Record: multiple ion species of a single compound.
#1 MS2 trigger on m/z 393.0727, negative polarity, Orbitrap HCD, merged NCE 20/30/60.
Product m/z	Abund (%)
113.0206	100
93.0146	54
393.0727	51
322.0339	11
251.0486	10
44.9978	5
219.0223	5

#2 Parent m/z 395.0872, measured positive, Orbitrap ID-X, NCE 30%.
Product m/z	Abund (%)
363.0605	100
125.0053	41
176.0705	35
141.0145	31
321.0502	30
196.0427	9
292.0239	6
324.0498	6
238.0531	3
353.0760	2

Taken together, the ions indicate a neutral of 394.0800 from 393.0727 as [M-H]-, 394.0799 from 395.0872 as [M+H]+.
Formula: C18H16F2N2O4S
Fragments: from the [M-H]- precursor, 251.0486 C11H11N2O3S-, 113.0206 C6H3F2-, 93.0146 C6H2F-, 44.9978 CHO2-
Smiles: COC(=O)c1c(NC(=O)c2c(F)cccc2F)sc2c1CCN(C(C)=O)C2
